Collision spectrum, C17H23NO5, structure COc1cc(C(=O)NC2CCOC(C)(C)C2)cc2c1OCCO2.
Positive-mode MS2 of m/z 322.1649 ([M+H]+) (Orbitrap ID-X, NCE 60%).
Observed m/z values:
193.049 100
183.065 66
167.070 44
137.023 32
109.028 9
107.012 20
95.085 21
95.049 14
69.069 35
67.054 18
65.038 18
55.054 15
